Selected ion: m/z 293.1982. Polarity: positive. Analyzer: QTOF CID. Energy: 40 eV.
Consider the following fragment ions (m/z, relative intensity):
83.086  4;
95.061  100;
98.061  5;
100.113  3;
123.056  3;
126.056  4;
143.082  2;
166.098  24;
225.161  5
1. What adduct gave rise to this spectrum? [M+H]+
2. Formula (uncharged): C15H24N4O2
3. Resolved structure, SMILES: CC(C(=O)N(C)CC(=O)N1CCCC1(C)C)n1cccn1
